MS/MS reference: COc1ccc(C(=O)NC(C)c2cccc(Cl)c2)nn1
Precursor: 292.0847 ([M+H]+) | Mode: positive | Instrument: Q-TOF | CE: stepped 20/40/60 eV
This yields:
- > 30 %: 103.0552 [C8H7+], 137.0355, 154.0604 [C6H8N3O2+]
- 5–30 %: 72.9847, 77.0396 [C6H5+], 81.0437 [C4H5N2+], 82.0315, 103.0512, 104.0628 [C8H8+], 109.0429
